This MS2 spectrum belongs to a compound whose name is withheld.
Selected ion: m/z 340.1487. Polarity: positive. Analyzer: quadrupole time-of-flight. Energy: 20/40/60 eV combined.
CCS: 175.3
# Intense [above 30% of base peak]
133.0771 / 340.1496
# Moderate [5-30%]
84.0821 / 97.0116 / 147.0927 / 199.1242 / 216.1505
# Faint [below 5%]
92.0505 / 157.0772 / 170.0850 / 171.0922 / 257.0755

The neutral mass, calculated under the [M+H]+ assumption, is 340.1487 - 1.0073 = 339.1414 Da.
Entry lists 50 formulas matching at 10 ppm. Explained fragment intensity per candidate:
C14H16F3N7 -1.5 ppm, 100%
C19H21N3OS +2.6 ppm, 100%
C15H21N3O6 -4.8 ppm, 100%
C12H18FN9S +7.2 ppm, 100%
Both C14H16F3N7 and C19H21N3OS rationalize the MS/MS pattern to the same extent, and the correct formula is C19H21N3OS (+2.6 ppm, RDBE 11).
Key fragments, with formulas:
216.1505 C13H18N3+, loss of C6H4OS
199.1242 C13H15N2+, loss of C6H7NOS
157.0772 C10H9N2+, loss of C9H13NOS
147.0927 C9H11N2+, loss of C10H11NOS
133.0771 C8H9N2+, loss of C11H13NOS
97.0116 C5H5S+, loss of C14H17N3O
92.0505 C6H6N+, loss of C13H16N2OS
84.0821 C5H10N+, loss of C14H12N2OS; tetrahydropyridinium (piperidine type)
Record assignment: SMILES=C1CCN(C(=O)Cc2cccs2)C(c2nc3ccccc3n2C)C1; formula=C19H21N3OS
